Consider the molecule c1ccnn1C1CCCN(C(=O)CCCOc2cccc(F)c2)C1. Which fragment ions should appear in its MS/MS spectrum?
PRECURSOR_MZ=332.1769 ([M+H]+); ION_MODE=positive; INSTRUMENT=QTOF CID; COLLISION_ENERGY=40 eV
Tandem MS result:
69.0338:53[C4H5O+] 84.0811:999[C5H10N+] 110.0609:42 125.0405:24[C7H6FO+] 152.1079:378 220.1450:100
